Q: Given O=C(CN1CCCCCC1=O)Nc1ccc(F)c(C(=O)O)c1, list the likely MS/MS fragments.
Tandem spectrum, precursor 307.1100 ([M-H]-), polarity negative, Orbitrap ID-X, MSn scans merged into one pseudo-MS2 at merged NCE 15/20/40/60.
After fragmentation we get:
41.9983 2 CNO-
50.0035 3 C3N-
90.0349 4 C6H4N-
110.0411 59 C6H5FN-
126.0925 4 C7H12NO-
136.0205 2 C7H3FNO-
144.0455 6
152.0717 3 C8H10NO2-
167.0626 20 C8H8FN2O-
263.1197 100 C14H16FN2O2-
271.1088 9 C15H15N2O3-
307.1098 5 C15H16FN2O4-
